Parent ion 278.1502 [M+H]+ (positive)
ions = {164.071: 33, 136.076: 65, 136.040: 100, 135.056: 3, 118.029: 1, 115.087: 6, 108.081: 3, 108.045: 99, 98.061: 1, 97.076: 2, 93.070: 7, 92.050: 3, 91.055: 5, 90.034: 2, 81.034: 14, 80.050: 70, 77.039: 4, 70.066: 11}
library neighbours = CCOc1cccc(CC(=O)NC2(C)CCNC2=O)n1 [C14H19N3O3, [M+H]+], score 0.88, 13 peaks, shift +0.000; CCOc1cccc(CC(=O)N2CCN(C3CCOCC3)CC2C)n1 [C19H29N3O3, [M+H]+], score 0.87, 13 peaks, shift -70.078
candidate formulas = C14H19N3O3 (+1.0 ppm), C8H20N7O2P (+4.7 ppm), C9H19F4N3O2 (+5.7 ppm), C12H18F3N3O (+9.8 ppm); 12 CHNOPSFCl formulas within 10 ppm
formula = C14H19N3O3
precursor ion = C14H20N3O3+
fragments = 136.040 C7H6NO2+, 108.045 C6H6NO+, 80.050 C5H6N+
smiles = CCOc1cccc(CC(=O)NC2CCCNC2=O)n1
name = 2-(6-ethoxypyridin-2-yl)-N-(2-oxopiperidin-3-yl)acetamide
instrument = Bruker timsTOF Pro 2
collision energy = 40 eV
ccs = 165.2
